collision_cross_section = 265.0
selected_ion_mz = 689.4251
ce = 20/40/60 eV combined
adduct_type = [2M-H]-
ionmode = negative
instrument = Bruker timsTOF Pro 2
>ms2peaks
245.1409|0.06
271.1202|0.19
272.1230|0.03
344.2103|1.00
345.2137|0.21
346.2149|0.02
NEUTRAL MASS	345.2165
FRAGMENTS	344.2103 C18H26N5O2-; 271.1202 C14H15N4O2-; 245.1409 C13H17N4O-
FORMULA	C18H27N5O2
RDBE	8
SMILES	CC(NC(=O)NC(C)(C)C)C1CCCN(C(=O)c2c[nH]c(C#N)c2)C1
